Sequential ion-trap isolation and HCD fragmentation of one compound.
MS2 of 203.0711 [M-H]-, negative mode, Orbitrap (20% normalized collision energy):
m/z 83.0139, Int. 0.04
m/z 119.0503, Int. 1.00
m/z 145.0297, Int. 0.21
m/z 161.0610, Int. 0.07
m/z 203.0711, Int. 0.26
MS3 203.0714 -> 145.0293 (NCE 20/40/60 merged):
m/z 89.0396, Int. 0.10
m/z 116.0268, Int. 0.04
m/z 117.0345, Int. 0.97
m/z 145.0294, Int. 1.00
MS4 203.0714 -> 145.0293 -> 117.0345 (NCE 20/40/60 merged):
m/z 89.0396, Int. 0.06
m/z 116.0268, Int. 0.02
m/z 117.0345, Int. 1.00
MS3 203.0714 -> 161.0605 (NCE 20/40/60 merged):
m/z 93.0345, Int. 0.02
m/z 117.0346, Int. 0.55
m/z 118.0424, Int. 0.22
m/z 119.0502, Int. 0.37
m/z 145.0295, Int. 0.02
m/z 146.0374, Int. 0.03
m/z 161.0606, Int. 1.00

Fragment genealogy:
C12H11O3- -(C3H6O)-> C9H5O2- -(CO)-> C8H5O-
C12H11O3- -(C2H2O)-> C10H9O2-
Question: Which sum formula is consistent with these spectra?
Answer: C12H12O3
Question: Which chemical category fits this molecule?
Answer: Benzene and substituted derivatives / Styrenes
Question: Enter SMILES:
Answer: c1cc(O)ccc1C=CC(O)=CC(C)=O
